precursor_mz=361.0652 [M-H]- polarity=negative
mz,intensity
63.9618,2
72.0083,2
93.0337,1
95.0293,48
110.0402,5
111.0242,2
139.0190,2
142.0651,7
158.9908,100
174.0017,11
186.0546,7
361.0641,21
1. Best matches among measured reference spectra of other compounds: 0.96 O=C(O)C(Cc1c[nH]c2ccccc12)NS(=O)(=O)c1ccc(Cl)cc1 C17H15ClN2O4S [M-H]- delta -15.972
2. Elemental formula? C17H15FN2O4S
3. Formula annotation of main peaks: 186.0546 C11H8NO2-; 142.0651 C10H8N-
4. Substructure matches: carboxylic acid, sulfonamide, benzene ring, indole, aryl fluoride
5. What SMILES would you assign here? O=C(O)C(Cc1c[nH]c2ccccc12)NS(=O)(=O)c1ccc(F)cc1
6. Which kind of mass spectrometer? Orbitrap ID-X
7. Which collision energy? NCE 20/30/60 merged
